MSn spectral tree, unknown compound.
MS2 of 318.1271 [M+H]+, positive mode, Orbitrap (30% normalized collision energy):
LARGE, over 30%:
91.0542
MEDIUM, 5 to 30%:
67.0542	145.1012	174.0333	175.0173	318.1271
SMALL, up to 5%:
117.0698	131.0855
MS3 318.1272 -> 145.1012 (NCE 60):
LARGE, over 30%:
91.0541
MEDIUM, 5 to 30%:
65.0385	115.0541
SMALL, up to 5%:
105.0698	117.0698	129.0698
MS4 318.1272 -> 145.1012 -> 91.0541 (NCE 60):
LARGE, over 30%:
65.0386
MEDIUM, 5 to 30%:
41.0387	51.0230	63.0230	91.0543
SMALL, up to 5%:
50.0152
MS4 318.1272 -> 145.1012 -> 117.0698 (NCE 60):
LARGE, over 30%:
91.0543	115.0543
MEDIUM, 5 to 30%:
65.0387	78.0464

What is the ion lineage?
C16H20N3O2S+ -(C5H7N3O2S)-> C11H13+ -(C4H6)-> C7H7+
C16H20N3O2S+ -(C5H7N3O2S)-> C11H13+ -(C2H4)-> C9H9+
formula: C16H19N3O2S
smiles: NS(=O)(=O)c1cccnc1NCC1(c2ccccc2)CCC1
